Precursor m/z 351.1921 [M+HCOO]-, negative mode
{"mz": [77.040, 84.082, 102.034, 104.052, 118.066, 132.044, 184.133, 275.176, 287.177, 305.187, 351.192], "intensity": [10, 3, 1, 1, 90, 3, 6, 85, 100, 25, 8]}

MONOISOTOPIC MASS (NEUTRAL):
306.1943
Possible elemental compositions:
C15H28F2N2S (-0.7 ppm), C17H26N2O3 (-1.5 ppm), C10H23FN8O2 (+3.6 ppm); 14 CHNOPSFCl formulas within 10 ppm
What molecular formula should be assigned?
C17H26N2O3
For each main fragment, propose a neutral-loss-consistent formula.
305.187 C17H25N2O3-; 287.177 C17H23N2O2-; 275.176 C16H23N2O2-; 118.066 C8H8N-; 77.040 C6H5-
Parent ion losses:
CH2O2 (formic acid from the adduct) to 305.187
SMILES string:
CC1(C)CC(NC(=O)NC(CO)c2ccccc2)C(C)(C)O1
Instrument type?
Bruker timsTOF Pro 2
Collision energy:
20/40/60 eV combined
CCS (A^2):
190.3
